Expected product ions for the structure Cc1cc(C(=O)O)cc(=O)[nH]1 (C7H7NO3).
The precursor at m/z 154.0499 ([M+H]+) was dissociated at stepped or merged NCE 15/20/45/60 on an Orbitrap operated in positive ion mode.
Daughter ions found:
Peak,m/z,I(rel)
1,43.0177,26
2,53.0383,6
3,65.0383,5
4,66.0335,8
5,80.0492,4
6,108.0442,9
7,136.0392,3
8,154.0497,100
